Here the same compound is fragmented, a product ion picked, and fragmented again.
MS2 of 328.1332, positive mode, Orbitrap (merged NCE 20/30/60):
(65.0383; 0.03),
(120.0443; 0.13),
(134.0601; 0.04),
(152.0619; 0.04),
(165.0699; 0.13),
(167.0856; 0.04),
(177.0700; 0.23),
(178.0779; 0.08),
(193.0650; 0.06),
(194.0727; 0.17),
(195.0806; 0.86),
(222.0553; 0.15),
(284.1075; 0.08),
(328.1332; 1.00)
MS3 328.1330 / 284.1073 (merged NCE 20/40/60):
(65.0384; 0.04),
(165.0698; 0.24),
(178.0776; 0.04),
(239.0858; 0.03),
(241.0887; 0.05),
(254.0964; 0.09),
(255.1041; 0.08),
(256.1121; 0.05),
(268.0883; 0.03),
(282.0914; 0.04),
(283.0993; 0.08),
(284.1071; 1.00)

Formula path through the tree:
C22H18NO2+, minus C2H4O gives C20H14NO+
1. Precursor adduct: [M+H-H2O]+
2. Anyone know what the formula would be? C22H19NO3
3. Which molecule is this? 2-benzoyl-N-(2-ethoxyphenyl)benzamide
4. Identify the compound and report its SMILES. CCOc1ccccc1NC(=O)c1ccccc1C(=O)c1ccccc1
